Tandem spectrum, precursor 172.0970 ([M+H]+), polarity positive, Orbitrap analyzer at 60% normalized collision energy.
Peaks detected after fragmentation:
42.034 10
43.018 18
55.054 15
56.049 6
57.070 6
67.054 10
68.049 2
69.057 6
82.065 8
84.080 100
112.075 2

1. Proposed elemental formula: C8H13NO3
2. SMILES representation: CC(=O)N1CCC(C)(C(=O)O)C1
